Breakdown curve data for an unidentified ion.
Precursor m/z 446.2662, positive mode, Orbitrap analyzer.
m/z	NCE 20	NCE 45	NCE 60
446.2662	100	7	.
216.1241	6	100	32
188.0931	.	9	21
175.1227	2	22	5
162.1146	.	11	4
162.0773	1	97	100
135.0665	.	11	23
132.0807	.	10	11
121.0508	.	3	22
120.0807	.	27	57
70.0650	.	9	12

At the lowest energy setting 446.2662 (C25H32N7O+) is the base peak; at the highest, 162.0773 (C7H8N5+) is.
Adduct	[M+H]+
Fragments	216.1241 C11H14N5+; 188.0931 C9H10N5+; 175.1227 C11H15N2+; 162.1146 C10H14N2+; 162.0773 C7H8N5+; 135.0665 C6H7N4+; 132.0807 C9H10N+; 121.0508 C5H5N4+
Formula	C25H31N7O
Smiles	c1cc2nnc(C)n2nc1N1CCC(OCC#CCN2CCN(c3ccccc3)CC2)CC1
